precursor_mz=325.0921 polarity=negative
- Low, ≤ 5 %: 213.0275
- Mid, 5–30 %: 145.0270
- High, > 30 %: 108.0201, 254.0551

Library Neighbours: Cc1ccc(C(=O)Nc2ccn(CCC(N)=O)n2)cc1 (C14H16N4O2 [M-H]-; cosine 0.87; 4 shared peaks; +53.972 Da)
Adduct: [M-H]-
Formula: C14H13F3N4O2
Precursor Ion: C14H12F3N4O2-
Fragments: 254.0551 C11H7F3N3O-, 145.0270 C7H4F3-, 108.0201 C4H2N3O-
Smiles: NC(=O)CCn1ccc(NC(=O)c2ccc(C(F)(F)F)cc2)n1
Instrument: Bruker timsTOF Pro 2
Collision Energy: 40 eV
Ccs: 174.1
